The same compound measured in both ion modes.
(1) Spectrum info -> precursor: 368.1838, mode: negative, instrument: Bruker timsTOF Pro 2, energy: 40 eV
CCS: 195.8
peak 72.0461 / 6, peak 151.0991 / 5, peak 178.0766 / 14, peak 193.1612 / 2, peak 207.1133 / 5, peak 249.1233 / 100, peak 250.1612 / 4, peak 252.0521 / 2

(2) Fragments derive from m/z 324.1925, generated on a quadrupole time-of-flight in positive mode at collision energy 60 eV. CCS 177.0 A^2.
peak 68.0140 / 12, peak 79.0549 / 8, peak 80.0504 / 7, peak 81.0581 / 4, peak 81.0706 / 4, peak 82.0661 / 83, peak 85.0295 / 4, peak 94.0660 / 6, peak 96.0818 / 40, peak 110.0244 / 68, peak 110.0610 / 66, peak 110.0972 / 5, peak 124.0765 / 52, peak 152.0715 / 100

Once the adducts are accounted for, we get 323.1856 from 368.1838 as [M+HCOO]-, 323.1852 from 324.1925 as [M+H]+.
Formula: C16H25N3O4
Fragments: from the [M+HCOO]- precursor, 249.1233 C13H17N2O3-; 207.1133 C11H15N2O2-; 178.0766 C9H10N2O2-; 72.0461 C3H6NO-
Smiles: CNC(=O)CC1(O)CCCN(C(=O)c2nc(C(C)C)oc2C)C1
